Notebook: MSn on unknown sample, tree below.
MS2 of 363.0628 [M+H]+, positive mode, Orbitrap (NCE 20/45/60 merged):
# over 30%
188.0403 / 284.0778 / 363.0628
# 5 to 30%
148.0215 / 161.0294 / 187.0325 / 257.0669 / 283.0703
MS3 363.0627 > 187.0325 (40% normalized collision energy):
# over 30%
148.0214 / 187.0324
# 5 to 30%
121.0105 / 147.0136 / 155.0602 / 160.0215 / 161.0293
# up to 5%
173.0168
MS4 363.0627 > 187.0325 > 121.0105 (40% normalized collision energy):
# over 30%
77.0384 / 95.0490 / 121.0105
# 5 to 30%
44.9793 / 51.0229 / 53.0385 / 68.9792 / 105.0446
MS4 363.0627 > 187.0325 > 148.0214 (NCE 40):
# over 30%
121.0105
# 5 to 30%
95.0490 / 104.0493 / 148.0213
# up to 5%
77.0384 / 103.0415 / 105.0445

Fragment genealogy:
C17H16FN2O2S2+ -(C7H9FO2S)-> C10H7N2S+ -(C2HN)-> C8H6NS+
Elemental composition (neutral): C17H15FN2O2S2
Can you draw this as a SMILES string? CS(=O)(=O)Nc1ccc(-c2csc(Cc3ccc(F)cc3)n2)cc1
